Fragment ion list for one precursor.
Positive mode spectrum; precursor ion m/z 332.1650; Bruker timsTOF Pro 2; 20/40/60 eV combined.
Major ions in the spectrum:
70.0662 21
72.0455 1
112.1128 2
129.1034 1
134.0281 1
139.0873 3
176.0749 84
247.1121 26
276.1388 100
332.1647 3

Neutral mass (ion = [M+H]+): 332.1650 - 1.0073 = 331.1577 Da.
Taking C14H25N3O4S from the 43 candidates at 10 ppm (+3.5 ppm error, RDBE 4).
Which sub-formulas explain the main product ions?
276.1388 C11H22N3O3S+, loss of C3H4O
247.1121 C10H19N2O3S+, loss of C4H7NO
176.0749 C7H14NO2S+, loss of C7H12N2O2
70.0662 C4H8N+, loss of C10H18N2O4S; pyrrolinium (proline/pyrrolidine immonium)
Give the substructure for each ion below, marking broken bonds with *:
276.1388 *N1CCN(C(=O)C2CCCN2S(=O)(=O)CCC)C1
176.0749 *C1CCCN1S(=O)(=O)CCC
70.0662 *C1CCCN1*
It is 1-{3-[1-(propane-1-sulfonyl)pyrrolidine-2-carbonyl]imidazolidin-1-yl}propan-1-one, C14H25N3O4S; SMILES string CCCS(=O)(=O)N1CCCC1C(=O)N1CCN(C(=O)CC)C1.
Stereochemistry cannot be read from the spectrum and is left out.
